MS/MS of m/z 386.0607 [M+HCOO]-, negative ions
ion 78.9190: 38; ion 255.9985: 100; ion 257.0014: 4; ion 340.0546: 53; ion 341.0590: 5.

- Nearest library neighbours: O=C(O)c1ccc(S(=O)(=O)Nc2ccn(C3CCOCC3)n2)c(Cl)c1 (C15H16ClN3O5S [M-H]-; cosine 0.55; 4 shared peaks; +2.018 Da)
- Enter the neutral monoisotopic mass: 341.0627
- Elemental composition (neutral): C15H20BrNO3
- Do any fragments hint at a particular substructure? 78.9190 = bromide
- Report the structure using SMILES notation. COc1cc(Br)cc(CNC(=O)CC2(O)CCCC2)c1
- Give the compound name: N-[(3-bromo-5-methoxyphenyl)methyl]-2-(1-hydroxycyclopentyl)acetamide
- Instrument: Bruker timsTOF Pro 2
- Collision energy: 20/40/60 eV combined
- Collision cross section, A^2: 180.8
